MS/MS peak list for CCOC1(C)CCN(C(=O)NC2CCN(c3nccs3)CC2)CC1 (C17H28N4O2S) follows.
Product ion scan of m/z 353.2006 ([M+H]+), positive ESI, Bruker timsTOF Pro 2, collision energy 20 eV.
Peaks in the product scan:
Intense, > 30 % | 210.0704 [C9H12N3OS+]
Moderate, 5–30 % | 144.1391 [C8H18NO+]; 353.2012 [C17H29N4O2S+]; 98.0971 [C6H12N+]; 307.1595 [C15H23N4OS+]
Faint, ≤ 5 % | 170.1182 [C9H16NO2+]; 142.0872 [C7H12NO2+]
Collision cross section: 188.5
